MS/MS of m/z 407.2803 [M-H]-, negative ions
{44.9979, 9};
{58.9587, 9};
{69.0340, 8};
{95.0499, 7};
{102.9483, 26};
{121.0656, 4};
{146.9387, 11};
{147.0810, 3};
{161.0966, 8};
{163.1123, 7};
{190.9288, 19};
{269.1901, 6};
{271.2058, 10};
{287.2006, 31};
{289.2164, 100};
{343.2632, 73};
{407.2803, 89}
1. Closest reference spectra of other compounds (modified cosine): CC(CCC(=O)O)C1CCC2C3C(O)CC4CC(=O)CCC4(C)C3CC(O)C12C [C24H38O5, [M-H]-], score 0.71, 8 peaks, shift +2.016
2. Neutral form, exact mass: 408.2876
3. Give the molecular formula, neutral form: C24H40O5
4. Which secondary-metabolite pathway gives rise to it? Terpenoids > Steroids
5. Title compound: cholic acid
6. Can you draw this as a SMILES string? C12(C)C(O)CC3C(C(O)CC4CC(O)CCC43C)C1CCC2C(C)CCC(=O)O
7. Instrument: Orbitrap ID-X, MSn scans merged into one pseudo-MS2
8. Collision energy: NCE 20/40/60 merged
